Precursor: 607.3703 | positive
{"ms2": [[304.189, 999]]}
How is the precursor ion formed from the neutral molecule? [2M+H]+. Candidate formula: C14H21N7O. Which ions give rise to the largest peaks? 304.189 C14H22N7O+. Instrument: Bruker timsTOF Pro 2. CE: 20 eV. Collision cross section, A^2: 236.8.
